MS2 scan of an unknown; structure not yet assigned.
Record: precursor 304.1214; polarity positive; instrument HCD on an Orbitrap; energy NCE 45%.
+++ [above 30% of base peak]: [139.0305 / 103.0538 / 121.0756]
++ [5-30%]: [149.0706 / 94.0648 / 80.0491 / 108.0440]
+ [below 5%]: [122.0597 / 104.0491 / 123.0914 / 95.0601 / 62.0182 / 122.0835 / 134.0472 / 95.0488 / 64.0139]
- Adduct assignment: [M+H]+
- Empirical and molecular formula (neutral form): C16H18ClN3O
- SMILES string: Cn1cc(C2CC2C(=O)NCCc2ccc(Cl)cc2)cn1
